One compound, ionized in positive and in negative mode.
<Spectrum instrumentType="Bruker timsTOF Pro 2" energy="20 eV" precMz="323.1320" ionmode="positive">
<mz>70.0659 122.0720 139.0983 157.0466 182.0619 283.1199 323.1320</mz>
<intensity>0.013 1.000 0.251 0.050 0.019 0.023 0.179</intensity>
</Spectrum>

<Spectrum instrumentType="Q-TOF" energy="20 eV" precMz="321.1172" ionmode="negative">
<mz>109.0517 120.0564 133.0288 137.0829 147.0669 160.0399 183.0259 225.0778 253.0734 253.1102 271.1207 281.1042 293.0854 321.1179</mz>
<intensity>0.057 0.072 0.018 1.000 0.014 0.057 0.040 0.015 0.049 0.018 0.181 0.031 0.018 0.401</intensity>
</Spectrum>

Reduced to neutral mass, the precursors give 322.1247 from 323.1320 as [M+H]+, 322.1245 from 321.1172 as [M-H]-.
{"formula": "C15H16F2N4O2", "fragments": "from the [M+H]+ precursor, 157.0466 C8H7F2O+; 139.0983 C6H11N4+", "smiles": "O=C(Cc1ccccc1OC(F)F)NC1(c2nnc[nH]2)CCC1"}
